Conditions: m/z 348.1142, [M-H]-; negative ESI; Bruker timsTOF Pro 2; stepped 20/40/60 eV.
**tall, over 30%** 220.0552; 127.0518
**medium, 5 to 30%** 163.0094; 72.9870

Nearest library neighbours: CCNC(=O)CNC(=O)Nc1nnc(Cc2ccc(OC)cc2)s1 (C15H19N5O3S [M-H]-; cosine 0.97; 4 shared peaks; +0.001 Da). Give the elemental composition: C15H19N5O3S. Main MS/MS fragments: 220.0552 C10H10N3OS-; 127.0518 C5H7N2O2-. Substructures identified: amide; methoxy; urea; benzene ring. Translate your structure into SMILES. C(NC(=O)Nc1nnc(Cc2cccc(OC)c2)s1)C(=O)NCC.
